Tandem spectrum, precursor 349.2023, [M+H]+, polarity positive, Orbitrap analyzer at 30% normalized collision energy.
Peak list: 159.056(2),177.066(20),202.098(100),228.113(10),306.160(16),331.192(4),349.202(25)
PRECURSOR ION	C21H25N4O+
FORMULA	C21H24N4O
GROUPS	amide, aniline nitrogen, benzene ring, pyridine, piperazine, imidazole
SMILES	Cc1ccn2cc(C(=O)N3CCN(c4cccc(C)c4C)CC3)nc2c1
